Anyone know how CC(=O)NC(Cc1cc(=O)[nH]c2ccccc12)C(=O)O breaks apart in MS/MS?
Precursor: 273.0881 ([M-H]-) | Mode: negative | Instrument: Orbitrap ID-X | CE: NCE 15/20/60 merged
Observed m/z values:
-----
[41.9980,22]
[58.0292,51]
[142.0654,10]
[158.0602,4]
[170.0603,100]
[214.0499,5]
[229.0972,83]
[273.0862,7]
-----
